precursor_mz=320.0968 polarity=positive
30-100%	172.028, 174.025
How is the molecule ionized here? [M+H]+. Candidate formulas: C16H15ClFN3O (+2.4 ppm), C8H13F4N5O4 (-2.6 ppm), C13H21NO4S2 (-5.3 ppm); 57 CHNOPSFCl formulas within 10 ppm. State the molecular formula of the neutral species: C16H15ClFN3O. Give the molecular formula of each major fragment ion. 172.028 C6H7ClN3O+. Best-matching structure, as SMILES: Cn1ncc(N2CC=C(c3ccc(F)cc3)CC2)c(Cl)c1=O. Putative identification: 4-chloro-5-[4-(4-fluorophenyl)-1,2,3,6-tetrahydropyridin-1-yl]-2-methyl-2,3-dihydropyridazin-3-one. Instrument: Bruker timsTOF Pro 2. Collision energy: 40 eV. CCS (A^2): 172.3.
